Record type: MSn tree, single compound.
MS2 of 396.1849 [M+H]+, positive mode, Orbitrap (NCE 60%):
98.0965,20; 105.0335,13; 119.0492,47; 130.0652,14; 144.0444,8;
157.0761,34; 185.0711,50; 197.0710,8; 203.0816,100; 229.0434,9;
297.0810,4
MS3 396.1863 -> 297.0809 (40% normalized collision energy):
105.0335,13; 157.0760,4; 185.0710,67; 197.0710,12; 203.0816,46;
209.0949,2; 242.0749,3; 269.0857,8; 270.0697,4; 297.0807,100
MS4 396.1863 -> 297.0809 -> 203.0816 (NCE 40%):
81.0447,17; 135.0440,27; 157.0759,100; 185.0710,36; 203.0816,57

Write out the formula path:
C21H26N5OS+ -(C6H13N)-> C15H13N4OS+
{"formula": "C21H25N5OS", "smiles": "CC1CCCN(Cc2csc(NC(=O)c3cccc(Cn4ccnc4)c3)n2)C1"}
